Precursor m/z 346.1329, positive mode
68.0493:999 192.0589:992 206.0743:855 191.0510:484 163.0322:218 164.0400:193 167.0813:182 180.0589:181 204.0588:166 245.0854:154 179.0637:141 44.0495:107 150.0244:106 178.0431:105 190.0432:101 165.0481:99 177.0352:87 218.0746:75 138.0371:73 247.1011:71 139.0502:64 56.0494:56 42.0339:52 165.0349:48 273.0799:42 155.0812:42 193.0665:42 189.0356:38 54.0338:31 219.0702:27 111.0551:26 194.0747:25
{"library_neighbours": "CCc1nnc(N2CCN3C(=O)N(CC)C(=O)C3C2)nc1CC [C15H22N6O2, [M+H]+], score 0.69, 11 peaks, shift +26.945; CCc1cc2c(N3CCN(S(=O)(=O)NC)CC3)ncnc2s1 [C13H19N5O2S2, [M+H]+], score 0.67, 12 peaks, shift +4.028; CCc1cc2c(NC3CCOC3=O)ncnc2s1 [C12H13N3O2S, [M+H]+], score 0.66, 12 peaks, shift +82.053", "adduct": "[M+H]+", "formula": "C16H19N5O2S", "smiles": "CCc1cc2c(N3CCN4C(=O)N(CC)C(=O)C4C3)ncnc2s1", "instrument": "Orbitrap ID-X", "collision_energy": "NCE 60"}
